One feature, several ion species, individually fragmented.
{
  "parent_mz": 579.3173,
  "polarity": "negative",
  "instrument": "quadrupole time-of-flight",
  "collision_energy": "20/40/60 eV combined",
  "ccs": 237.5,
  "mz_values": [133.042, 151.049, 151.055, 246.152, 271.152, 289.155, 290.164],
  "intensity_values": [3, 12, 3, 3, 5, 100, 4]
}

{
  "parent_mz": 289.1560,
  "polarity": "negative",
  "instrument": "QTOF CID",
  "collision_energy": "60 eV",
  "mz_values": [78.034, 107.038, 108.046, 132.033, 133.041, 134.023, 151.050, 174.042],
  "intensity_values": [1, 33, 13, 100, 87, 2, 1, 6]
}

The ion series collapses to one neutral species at 290.1623 from 579.3173 as [2M-H]-, 290.1633 from 289.1560 as [M-H]-.
{"formula": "C16H22N2O3", "fragments": "from the [2M-H]- precursor, 289.155 C16H21N2O3-; 246.152 C15H20NO2-; 133.042 C7H5N2O-", "smiles": "C(C(=O)Nc1ccc(O)cc1C(N)=O)C1CCCCC1C"}
